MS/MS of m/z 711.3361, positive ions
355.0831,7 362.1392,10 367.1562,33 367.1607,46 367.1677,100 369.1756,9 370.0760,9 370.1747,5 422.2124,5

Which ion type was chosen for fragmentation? [2M+Na]+. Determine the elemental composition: C19H24N2O4. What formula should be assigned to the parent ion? C38H48N4NaO8+. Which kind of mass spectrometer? Bruker timsTOF Pro 2. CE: 60 eV. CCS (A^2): 267.0.
